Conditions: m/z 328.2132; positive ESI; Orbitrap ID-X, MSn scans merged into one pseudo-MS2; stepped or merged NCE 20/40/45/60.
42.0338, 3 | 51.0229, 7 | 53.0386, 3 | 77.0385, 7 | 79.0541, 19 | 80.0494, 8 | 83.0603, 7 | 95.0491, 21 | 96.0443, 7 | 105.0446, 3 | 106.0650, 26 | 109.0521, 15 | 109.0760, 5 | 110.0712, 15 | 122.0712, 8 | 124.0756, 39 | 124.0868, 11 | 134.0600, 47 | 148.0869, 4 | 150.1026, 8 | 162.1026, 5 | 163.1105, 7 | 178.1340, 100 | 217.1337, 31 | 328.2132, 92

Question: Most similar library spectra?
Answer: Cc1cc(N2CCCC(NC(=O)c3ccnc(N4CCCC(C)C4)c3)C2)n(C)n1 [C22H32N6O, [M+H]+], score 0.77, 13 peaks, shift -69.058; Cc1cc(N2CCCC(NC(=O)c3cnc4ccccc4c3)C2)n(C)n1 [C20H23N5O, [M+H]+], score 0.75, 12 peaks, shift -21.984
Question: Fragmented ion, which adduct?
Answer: [M+H]+
Question: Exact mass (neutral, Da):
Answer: 327.2059
Question: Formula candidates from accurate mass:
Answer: C18H25N5O (0.0 ppm), C10H27ClFN9 (-0.8 ppm), C10H29N7O3S (+2.0 ppm); 9 CHNOPSFCl formulas within 5 ppm
Question: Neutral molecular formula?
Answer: C18H25N5O
Question: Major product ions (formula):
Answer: 217.1337 C13H17N2O+; 178.1340 C10H16N3+; 134.0600 C8H8NO+; 124.0868 C6H10N3+; 110.0712 C5H8N3+; 109.0521 C6H7NO+; 106.0650 C7H8N+; 95.0491 C6H7O+
Question: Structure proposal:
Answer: CCc1cncc(C(=O)NC2CCCN(c3cc(C)nn3C)C2)c1
